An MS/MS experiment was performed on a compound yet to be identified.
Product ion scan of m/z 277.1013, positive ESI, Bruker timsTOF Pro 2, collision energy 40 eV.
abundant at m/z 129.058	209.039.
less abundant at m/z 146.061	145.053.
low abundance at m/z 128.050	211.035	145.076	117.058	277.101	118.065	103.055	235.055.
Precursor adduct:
[M+H]+
Give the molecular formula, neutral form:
C14H16N2O2S
Annotated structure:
CC1CC(NS(=O)(=O)c2cccc3ccncc23)C1
